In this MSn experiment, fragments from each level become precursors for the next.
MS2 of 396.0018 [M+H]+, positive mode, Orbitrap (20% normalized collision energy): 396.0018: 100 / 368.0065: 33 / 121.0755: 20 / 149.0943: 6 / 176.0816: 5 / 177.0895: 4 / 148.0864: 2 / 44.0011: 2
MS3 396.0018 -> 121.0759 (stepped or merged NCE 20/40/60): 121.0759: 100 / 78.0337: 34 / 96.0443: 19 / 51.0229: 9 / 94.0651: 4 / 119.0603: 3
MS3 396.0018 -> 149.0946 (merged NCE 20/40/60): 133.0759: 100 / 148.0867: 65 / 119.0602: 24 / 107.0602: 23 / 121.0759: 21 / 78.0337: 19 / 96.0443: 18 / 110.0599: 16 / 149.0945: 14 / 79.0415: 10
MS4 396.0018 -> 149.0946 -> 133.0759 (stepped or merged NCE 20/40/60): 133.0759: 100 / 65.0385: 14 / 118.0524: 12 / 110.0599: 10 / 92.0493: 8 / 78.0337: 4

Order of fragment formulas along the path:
C15H15BrN3O3S+ -(C8H6BrNO3S)-> C7H9N2+
C15H15BrN3O3S+ -(C7H4BrO3S)-> C8H11N3+ -(H2N)-> C8H9N2+
Formula	C15H14BrN3O3S
Smiles	O=C1CN(S(=O)(=O)c2ccc(Br)cc2)CCN1c1ccccn1
